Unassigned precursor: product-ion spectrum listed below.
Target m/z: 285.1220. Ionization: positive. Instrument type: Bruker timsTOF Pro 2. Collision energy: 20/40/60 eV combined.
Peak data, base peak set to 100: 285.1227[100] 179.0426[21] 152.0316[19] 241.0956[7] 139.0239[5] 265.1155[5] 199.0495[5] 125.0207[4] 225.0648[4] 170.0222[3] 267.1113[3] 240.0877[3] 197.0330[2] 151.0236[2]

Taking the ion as [M+H]+, the neutral mass is 285.1220 - 1.0073 = 284.1147 Da.
Elemental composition C14H15F3N2O (+3.8 ppm, RDBE 7), picked from 31 formulas within 10 ppm.
Fragment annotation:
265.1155 C14H15F2N2O+, loss of hydrogen fluoride (FH)
241.0956 C12H12F3N2+, loss of C2H4O
225.0648 C11H8F3N2+, loss of C3H8O
199.0495 C9H6F3N2+, loss of C5H10O
170.0222 C8H3F3N+, loss of C6H13NO
Assigned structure CC1(C)CN(c2ccc(C#N)c(C(F)(F)F)c2)CCO1; molecular formula C14H15F3N2O.
